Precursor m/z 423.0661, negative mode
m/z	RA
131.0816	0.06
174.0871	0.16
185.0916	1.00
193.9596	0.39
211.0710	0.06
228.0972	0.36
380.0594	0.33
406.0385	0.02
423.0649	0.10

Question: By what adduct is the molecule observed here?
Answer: [M-H]-
Question: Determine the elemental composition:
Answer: C17H21BrN4O4
Question: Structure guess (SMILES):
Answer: n1(CCC(=O)NC(CCCNC(N)=O)C(=O)O)ccc2c(Br)cccc21
Question: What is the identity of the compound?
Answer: EiM08-12025
Question: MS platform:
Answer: Orbitrap ID-X
Question: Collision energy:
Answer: NCE 20%
